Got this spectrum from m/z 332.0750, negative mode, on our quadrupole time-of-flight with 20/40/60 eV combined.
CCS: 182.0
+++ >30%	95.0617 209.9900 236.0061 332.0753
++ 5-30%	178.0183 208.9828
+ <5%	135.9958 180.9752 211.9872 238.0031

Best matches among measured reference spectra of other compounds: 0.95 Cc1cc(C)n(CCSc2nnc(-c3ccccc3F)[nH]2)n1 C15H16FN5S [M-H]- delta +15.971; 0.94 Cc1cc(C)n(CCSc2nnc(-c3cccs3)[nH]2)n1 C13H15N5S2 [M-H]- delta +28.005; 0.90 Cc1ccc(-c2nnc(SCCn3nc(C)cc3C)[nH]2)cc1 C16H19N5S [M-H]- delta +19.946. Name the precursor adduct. [M-H]-. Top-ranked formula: C15H16ClN5S. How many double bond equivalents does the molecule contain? 10. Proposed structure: Cc1cc(C)n(CCSc2nnc(-c3ccc(Cl)cc3)[nH]2)n1.
